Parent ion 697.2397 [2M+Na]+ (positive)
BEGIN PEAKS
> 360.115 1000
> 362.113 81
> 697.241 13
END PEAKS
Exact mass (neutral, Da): 337.1249
Give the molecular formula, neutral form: C19H19N3OS
Precursor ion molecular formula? C38H38N6NaO2S2+
MS2 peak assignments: 360.115 C19H19N3NaOS+
Instrument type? Bruker timsTOF Pro 2
Collision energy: stepped 20/40/60 eV
Collision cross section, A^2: 268.4
